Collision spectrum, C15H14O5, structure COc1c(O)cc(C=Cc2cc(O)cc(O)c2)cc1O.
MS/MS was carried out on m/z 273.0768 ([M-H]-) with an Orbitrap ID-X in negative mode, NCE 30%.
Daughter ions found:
258.0518; 43 | 257.0445; 100 | 240.0417; 10 | 196.0524; 9
